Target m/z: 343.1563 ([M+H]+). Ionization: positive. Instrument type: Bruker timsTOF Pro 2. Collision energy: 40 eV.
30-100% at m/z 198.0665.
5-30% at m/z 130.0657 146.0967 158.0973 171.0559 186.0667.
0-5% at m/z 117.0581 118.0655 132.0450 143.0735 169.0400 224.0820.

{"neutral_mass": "342.1481", "formula": "C21H18N4O", "smiles": "c1cncc(C2N(c3ncnc4c3oc3ccccc34)CC23CCC3)c1"}
